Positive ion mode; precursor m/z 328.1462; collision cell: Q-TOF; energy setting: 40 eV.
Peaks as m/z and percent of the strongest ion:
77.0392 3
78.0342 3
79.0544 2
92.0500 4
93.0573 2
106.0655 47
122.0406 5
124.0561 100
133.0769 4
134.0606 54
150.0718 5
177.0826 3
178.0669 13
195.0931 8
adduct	[M+H]+
formula	C18H18FN3O2
smiles	N(C(=O)CCc1cccnc1)C1CCN(c2ccccc2F)C1=O
